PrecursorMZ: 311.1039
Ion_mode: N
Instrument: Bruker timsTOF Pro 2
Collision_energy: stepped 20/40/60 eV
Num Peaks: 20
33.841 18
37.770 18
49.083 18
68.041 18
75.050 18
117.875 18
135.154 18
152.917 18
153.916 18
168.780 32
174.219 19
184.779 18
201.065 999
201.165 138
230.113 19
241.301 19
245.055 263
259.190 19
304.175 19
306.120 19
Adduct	[M-H]-
Candidate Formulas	C9H18ClFN6O3 (-0.4 ppm), C17H16N2O4 (+0.5 ppm), C12H16F4N2O3 (+4.7 ppm); 55 CHNOPSFCl formulas within 10 ppm
Formula	C17H16N2O4
Smiles	Cc1nc2cc(NC(=O)C3C4C=CC(C4)C3C(=O)O)ccc2o1
